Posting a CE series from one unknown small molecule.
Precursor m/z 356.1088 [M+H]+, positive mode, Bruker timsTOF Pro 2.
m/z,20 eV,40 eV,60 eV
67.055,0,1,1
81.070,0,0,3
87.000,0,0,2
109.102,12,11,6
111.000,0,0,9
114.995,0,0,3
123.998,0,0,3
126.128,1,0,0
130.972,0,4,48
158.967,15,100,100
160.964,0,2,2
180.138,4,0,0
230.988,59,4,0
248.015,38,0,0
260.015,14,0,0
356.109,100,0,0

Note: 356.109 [C17H23ClNO3S+] is the top peak at low CE, replaced by 158.967 [C6H4ClOS+] once the energy is high.
Exercise: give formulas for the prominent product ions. 248.015 C9H11ClNO3S+, 230.988 C9H8ClO3S+, 158.967 C6H4ClOS+, 130.972 C5H4ClS+, 109.102 C8H13+. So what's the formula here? C17H22ClNO3S. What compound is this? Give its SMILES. O=C(CCS(=O)(=O)c1ccc(Cl)cc1)NCCC1=CCCCC1.
